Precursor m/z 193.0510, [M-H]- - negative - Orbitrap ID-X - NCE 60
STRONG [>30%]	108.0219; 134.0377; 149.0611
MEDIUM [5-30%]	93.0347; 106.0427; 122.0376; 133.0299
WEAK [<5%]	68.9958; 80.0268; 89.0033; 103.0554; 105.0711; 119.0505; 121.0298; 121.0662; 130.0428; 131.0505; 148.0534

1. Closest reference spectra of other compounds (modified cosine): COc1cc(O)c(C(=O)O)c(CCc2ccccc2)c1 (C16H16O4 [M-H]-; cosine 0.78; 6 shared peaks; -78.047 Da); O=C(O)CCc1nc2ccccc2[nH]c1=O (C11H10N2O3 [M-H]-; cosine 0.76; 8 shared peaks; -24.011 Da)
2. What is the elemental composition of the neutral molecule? C10H10O4
3. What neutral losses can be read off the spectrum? CO2 (carbon dioxide) to 149.0611
4. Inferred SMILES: O=C(O)C1COc2c(O)cccc2C1
5. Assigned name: 8-Hydroxychroman-3-carboxylic acid
